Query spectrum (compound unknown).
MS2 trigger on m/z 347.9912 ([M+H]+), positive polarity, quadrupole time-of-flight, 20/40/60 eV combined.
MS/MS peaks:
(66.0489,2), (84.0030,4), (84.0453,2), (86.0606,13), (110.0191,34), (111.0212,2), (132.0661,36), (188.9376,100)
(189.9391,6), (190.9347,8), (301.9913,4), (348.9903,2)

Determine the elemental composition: C12H14BrNO4S
What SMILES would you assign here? CC(C(=O)N1CCOCC1C(=O)O)c1ccc(Br)s1
